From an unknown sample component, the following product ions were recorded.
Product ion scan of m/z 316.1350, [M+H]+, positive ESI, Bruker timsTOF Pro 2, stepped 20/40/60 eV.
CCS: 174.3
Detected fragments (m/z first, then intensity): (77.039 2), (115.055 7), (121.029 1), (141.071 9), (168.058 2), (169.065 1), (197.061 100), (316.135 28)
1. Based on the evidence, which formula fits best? C18H18FNO3
2. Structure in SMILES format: O=C(c1ccccc1Oc1ccccc1)N1CCC(F)(CO)C1
